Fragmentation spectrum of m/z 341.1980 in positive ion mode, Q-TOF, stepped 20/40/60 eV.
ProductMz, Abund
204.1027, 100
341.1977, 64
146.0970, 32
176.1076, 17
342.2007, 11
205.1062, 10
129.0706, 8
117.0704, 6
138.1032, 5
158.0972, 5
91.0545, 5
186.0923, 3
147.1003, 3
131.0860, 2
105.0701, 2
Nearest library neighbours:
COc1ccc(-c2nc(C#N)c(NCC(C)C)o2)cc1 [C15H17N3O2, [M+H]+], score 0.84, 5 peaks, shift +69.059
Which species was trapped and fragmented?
[M+H]+
exact_mass_neutral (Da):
340.1899
Determine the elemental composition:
C19H24N4O2
What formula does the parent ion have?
C19H25N4O2+
Functional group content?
carboxylic acid, tertiary amine, benzene ring, pyrrolidine
SMILES:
O=C(O)C1(c2ccccc2)CCN(Cc2nnc3n2CCCCC3)C1
Name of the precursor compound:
3-phenyl-1-({5H,6H,7H,8H,9H-[1,2,4]triazolo[4,3-a]azepin-3-yl}methyl)pyrrolidine-3-carboxylic acid
